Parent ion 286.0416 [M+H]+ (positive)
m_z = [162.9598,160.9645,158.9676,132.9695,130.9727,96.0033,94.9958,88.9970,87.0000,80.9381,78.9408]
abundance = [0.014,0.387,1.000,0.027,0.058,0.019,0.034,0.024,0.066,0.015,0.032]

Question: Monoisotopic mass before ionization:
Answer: 285.0339
Question: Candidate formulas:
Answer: C9H6ClF2N7 (+0.7 ppm), C11H12ClN3O2S (+1.6 ppm), C7H10F2N3O5P (+6.0 ppm), C12H13ClNO3P (+7.6 ppm); 43 CHNOPSFCl formulas within 10 ppm
Question: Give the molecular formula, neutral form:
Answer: C11H12ClN3O2S
Question: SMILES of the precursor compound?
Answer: Cc1noc(CN(C)C(=O)c2scc(C)c2Cl)n1
Question: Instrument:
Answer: Bruker timsTOF Pro 2
Question: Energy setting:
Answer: 20/40/60 eV combined
Question: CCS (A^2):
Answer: 158.5
